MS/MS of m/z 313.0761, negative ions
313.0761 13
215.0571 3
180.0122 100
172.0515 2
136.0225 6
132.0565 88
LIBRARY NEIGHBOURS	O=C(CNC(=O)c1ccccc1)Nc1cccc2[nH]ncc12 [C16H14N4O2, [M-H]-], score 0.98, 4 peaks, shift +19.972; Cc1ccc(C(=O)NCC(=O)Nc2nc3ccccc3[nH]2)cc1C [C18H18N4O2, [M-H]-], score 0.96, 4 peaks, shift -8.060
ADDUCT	[M-H]-
NEUTRAL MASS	314.0837
FORMULA	C15H14N4O2S
GROUPS	amide; benzene ring; thiophene; imidazole
SMILES	Cc1ccsc1C(=O)NCC(=O)Nc1nc2ccccc2[nH]1
NAME	N-(1H-1,3-BENZODIAZOL-2-YL)-2-[(3-METHYLTHIOPHEN-2-YL)FORMAMIDO]ACETAMIDE
INSTRUMENT	Orbitrap ID-X
COLLISION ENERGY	NCE 30
